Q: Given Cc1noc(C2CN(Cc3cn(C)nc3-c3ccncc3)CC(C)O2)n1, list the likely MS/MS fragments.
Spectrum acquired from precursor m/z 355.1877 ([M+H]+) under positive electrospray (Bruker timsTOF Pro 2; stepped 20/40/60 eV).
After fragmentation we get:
104.0506 4
117.0596 3
118.0660 2
131.0616 6 C8H7N2+
143.0677 4
145.0772 4 C9H9N2+
155.0612 3 C10H7N2+
156.0633 4
157.0644 10
171.0800 4
172.0882 100 C10H10N3+
355.1883 9 C18H23N6O2+
CCS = 185.3
